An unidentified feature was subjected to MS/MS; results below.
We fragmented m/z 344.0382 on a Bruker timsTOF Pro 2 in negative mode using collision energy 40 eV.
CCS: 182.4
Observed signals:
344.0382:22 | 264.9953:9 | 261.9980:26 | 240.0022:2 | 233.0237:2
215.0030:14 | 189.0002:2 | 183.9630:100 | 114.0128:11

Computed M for [M-H]-: 344.0382 + 1.0073 = 345.0455
Within 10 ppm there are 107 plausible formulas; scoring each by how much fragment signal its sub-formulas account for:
C7H14Cl2FN9S +0.2 ppm, 100%
C12H15N3O5S2 +0.5 ppm, 100%
C15H12ClN5OS +1.1 ppm, 100%
C13H11N7OS2 -3.4 ppm, 100%
Fragment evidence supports C15H12ClN5OS and C12H15N3O5S2 equally; accepted formula C15H12ClN5OS at +1.1 ppm with RDBE 12.
Explaining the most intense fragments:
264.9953 C10H6ClN4OS-, loss of C5H5N
215.0030 C9H3N4OS-, loss of C6H8ClN
183.9630 C7H3ClNOS-, loss of C8H8N4
114.0128 C3H4N3S-, loss of C12H7ClN2O
Identified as c1cc(Sc2nncn2C)c(Cl)cc1NC(=O)c1ccccn1 (molecular formula C15H12ClN5OS).
